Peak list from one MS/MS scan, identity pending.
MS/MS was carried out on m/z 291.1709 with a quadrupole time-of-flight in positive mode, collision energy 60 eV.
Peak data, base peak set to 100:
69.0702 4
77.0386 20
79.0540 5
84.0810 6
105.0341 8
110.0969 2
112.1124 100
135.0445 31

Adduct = [M+H]+
Fragments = 135.0445 C8H7O2+; 112.1124 C7H14N+; 105.0341 C7H5O+; 84.0810 C5H10N+; 79.0540 C6H7+; 77.0386 C6H5+; 69.0702 C5H9+
Formula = C16H22N2O3
Smiles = CC(C(=O)NCc1ccc2c(c1)OCO2)N1CCCCC1
